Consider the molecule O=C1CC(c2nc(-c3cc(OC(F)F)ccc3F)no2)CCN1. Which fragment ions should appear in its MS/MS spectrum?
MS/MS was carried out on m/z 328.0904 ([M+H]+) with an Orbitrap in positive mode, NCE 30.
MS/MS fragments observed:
tall: 98.0596 [C5H8NO+],126.0545,260.0829 [C13H11FN3O2+]
medium: 55.0175 [C3H3O+],55.0539 [C4H7+],70.0647 [C4H8N+],155.0412
